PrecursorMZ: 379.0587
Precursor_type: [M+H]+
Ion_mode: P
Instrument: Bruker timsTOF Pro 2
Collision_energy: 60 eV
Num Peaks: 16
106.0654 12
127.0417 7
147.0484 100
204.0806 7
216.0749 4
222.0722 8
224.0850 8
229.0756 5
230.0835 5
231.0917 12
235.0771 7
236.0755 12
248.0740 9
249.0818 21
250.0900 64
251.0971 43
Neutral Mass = 378.0508
Formula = C17H15FN2O3S2
Smiles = CS(=O)Cc1cccc(NS(=O)(=O)c2ccc(F)c3ncccc23)c1
